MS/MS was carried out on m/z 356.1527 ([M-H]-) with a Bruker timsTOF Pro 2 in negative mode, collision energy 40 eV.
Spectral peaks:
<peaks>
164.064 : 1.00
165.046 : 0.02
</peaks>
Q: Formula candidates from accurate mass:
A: C10H21F6N5O2 (+0.1 ppm), C18H20FN5O2 (-0.4 ppm), C12H28ClN5O3S (-0.5 ppm); 50 CHNOPSFCl formulas within 10 ppm
Q: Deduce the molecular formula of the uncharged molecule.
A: C18H20FN5O2
Q: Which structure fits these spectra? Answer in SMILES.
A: Cn1nccc1C1OCCCC1C(=O)NCc1nc2cc(F)ccc2[nH]1
Q: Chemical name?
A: (2R,3R)-N-[(5-fluoro-1H-1,3-benzodiazol-2-yl)methyl]-2-(1-methyl-1H-pyrazol-5-yl)oxane-3-carboxamide
